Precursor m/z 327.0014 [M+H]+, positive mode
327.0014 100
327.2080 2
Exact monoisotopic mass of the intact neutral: 325.9942. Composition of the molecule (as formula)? C17H11BrO2. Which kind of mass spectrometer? Orbitrap ID-X. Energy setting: NCE 20%.
